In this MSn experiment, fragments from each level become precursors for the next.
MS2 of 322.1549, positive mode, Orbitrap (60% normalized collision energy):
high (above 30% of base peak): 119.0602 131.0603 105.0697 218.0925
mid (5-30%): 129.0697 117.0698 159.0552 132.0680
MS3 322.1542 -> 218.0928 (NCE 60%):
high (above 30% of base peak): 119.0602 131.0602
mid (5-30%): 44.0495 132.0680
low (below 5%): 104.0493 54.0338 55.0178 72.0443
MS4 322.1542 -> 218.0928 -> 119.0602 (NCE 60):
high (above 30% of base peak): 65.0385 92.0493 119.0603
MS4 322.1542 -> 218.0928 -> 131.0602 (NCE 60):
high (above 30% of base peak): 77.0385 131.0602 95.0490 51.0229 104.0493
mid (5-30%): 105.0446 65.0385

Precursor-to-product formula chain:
C19H20N3O2+ -(C8H8)-> C11H12N3O2+ -(C4H5NO2)-> C7H7N2+
C19H20N3O2+ -(C8H8)-> C11H12N3O2+ -(C3H5NO2)-> C8H7N2+
Adduct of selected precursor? [M+H]+. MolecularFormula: C19H19N3O2. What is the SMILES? O=C(Cn1cnc2ccccc21)NCC1Cc2ccccc2CO1.
